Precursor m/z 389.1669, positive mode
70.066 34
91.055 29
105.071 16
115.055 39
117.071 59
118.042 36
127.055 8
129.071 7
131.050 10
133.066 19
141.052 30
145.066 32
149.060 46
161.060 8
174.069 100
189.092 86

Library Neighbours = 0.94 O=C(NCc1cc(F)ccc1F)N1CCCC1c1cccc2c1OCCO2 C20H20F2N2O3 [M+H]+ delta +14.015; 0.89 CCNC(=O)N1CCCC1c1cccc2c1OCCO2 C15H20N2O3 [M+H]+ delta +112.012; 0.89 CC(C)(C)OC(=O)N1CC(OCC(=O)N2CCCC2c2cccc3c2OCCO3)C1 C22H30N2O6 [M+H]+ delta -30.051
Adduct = [M+H]+
Formula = C21H22F2N2O3
Fragments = 149.060 C9H9O2+; 141.052 C8H7F2+; 131.050 C9H7O+; 70.066 C4H8N+
Diagnostic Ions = 70.066 = pyrrolinium (proline/pyrrolidine immonium)
Smiles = O=C(NCc1ccc(C(F)F)cc1)N1CCCC1c1cccc2c1OCCO2
Instrument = Bruker timsTOF Pro 2
Collision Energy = 60 eV
Ccs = 189.3
